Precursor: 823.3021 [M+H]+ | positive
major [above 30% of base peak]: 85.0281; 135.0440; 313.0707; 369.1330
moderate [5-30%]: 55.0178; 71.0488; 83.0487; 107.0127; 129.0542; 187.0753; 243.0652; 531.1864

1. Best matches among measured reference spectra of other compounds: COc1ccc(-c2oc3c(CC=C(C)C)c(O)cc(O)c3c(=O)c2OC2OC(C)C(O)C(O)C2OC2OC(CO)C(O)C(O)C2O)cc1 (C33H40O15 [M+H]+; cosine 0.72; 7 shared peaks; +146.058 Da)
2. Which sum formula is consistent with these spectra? C39H50O19
3. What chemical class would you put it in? Flavonoids / Flavonoid glycosides
4. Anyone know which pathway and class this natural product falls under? Shikimates and Phenylpropanoids / Flavonoids / Flavonols
5. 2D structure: COc1ccc(-c2oc3c(CC=C(C)C)c(OC4OC(CO)C(O)C(O)C4O)cc(O)c3c(=O)c2OC2OC(C)C(O)C(O)C2OC2OC(C)C(O)C(O)C2O)cc1
6. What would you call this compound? Epimedin C
7. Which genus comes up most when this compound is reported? Epimedium
8. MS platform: Orbitrap ID-X, MSn scans merged into one pseudo-MS2
9. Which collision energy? merged NCE 15/20/40/60
